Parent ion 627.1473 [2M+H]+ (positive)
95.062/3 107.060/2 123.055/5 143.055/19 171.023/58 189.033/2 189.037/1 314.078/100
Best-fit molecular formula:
C13H13F2N3O2S
Which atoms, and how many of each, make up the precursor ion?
C26H27F4N6O4S2+
Double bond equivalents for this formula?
8
Deduced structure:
CN(c1cc(F)ccc1F)S(=O)(=O)c1cnc2n1CCC2
So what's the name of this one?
N-(2,5-difluorophenyl)-N-methyl-5H,6H,7H-pyrrolo[1,2-a]imidazole-3-sulfonamide
Instrument:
Bruker timsTOF Pro 2
Collision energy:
20/40/60 eV combined
CCS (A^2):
217.6
